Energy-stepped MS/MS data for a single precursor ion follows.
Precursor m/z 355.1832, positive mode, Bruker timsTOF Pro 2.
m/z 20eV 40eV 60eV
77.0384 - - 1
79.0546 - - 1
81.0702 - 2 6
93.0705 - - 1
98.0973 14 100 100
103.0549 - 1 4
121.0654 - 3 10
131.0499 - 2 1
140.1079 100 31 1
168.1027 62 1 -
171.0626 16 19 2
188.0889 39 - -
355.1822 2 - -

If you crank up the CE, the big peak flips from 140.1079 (C8H14NO+) to 98.0973 (C6H12N+).
adduct	[M+H]+
fragments	188.0889 C9H12F2NO+, 171.0626 C9H9F2O+, 140.1079 C8H14NO+, 98.0973 C6H12N+
formula	C18H24F2N2O3
smiles	CC(=O)NC1(C(=O)NCCc2ccc(OC(F)F)cc2)CCCCC1
